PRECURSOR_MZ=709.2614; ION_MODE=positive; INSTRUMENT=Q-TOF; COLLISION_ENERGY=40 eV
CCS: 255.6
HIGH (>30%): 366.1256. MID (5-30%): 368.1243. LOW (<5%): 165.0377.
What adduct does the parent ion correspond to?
[2M+Na]+
Give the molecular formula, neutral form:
C18H21N3O2S
